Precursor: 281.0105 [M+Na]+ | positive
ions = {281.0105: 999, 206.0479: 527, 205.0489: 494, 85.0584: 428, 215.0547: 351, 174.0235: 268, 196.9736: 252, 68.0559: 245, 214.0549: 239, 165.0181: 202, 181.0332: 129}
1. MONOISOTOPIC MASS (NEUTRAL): 258.0211
2. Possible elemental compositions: C11H6N4O2S (+0.5 ppm), C7H9ClF2N2O4 (-2.4 ppm), C8H10ClF3N2S (+2.9 ppm), C8H7FN4O3S (-3.9 ppm); 17 CHNOPSFCl formulas within 5 ppm
3. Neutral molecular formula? C11H6N4O2S
4. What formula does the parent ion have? C11H6N4NaO2S+
5. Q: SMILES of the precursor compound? c1coc(-c2nn3c(-c4ccco4)nnc3s2)c1
6. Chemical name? 3,6-bis(2-furanyl)-[1,2,4]triazolo[3,4-b][1,3,4]thiadiazole
7. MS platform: Orbitrap ID-X, MSn scans merged into one pseudo-MS2
8. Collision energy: NCE 15/20/40/60 merged
